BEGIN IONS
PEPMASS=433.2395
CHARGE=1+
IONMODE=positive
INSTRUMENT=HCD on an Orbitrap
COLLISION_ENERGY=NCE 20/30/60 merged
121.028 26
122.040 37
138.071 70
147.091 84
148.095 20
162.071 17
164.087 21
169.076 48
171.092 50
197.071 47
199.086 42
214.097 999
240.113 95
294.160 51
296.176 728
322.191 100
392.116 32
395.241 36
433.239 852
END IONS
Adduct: [M+H]+
Fragments: 322.191 C20H24N3O+; 296.176 C18H22N3O+; 294.160 C18H20N3O+; 240.113 C14H14N3O+; 214.097 C12H12N3O+; 171.092 C11H11N2+; 147.091 C9H11N2+; 138.071 C8H9FN+
Formula: C26H29FN4O
Groups: amide; aniline nitrogen; benzene ring; pyridine; piperazine; aryl fluoride
Name: N-cyclohexyl-1-[4-(2-fluorophenyl)piperazin-1-yl]isoquinoline-7-carboxamide
Smiles: O=C(NC1CCCCC1)c1ccc2ccnc(N3CCN(c4ccccc4F)CC3)c2c1
